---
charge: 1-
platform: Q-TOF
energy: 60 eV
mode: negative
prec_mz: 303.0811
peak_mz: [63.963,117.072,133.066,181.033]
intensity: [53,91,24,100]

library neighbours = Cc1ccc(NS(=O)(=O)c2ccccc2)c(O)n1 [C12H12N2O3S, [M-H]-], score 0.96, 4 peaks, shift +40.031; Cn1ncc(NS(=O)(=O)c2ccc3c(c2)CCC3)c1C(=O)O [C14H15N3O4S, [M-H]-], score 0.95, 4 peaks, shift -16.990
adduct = [M-H]-
neutral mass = 304.0882
formula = C15H16N2O3S
smiles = COc1ccc(NS(=O)(=O)c2ccc3c(c2)CCC3)cn1
